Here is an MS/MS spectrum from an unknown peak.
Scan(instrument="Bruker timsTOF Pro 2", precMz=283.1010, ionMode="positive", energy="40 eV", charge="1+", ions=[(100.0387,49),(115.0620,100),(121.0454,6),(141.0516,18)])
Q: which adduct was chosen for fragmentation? [M+H]+
Based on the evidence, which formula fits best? C12H12F2N4O2
SMILES: COc1nc(NC(=O)C(C)c2c(F)cccc2F)n[nH]1
Identify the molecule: 2-(2,6-difluorophenyl)-N-(5-methoxy-1H-1,2,4-triazol-3-yl)propanamide
